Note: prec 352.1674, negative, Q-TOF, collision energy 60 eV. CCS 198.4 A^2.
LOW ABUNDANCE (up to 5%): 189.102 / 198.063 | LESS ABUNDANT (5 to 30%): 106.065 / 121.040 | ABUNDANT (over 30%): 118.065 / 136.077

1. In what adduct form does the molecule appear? [M-H]-
2. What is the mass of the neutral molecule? 353.1739
3. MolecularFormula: C20H23N3O3
4. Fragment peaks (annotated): 136.077 C8H10NO-; 121.040 C6H5N2O-; 118.065 C8H8N-; 106.065 C7H8N-
5. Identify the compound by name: N-[4-(2-hydroxyethyl)phenyl]-1-(pyridine-2-carbonyl)piperidine-4-carboxamide
6. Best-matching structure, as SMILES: c1cc(NC(=O)C2CCN(C(=O)c3ccccn3)CC2)ccc1CCO
